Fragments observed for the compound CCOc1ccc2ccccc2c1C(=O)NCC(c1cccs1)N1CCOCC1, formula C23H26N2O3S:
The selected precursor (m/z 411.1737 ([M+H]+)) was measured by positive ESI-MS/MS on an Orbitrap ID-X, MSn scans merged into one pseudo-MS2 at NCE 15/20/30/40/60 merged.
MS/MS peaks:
high (30-100%): 115.0541 [C9H7+] / 143.0490 [C10H7O+] / 171.0440 [C11H7O2+] / 199.0752 [C13H11O2+]
mid (5-30%): 65.0385 / 89.0384 / 181.0647 [C13H9O+] / 324.1052 [C19H18NO2S+]
low (0-5%): 63.0228 / 126.0463 [C10H6+] / 152.0619 [C12H8+]
